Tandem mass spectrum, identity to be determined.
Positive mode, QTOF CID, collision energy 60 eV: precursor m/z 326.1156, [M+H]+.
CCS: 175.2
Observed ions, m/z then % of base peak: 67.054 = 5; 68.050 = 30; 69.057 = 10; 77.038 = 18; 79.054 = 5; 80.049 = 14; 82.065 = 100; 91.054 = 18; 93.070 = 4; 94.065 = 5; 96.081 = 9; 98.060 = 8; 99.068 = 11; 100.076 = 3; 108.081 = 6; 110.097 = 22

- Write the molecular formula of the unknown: C16H20ClNO4
- Predicted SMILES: O=C(O)c1ccc(OCCN2C3CCC2CC(O)C3)c(Cl)c1
